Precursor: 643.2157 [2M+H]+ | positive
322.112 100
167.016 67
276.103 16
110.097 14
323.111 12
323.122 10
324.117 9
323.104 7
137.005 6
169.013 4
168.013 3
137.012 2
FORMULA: C16H19NO4S
SMILES: O=C(O)C1C2CCCC2CN1C(=O)c1cc2c(s1)CCOC2
INSTRUMENT: Bruker timsTOF Pro 2
COLLISION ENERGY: 20/40/60 eV combined
CCS: 244.8
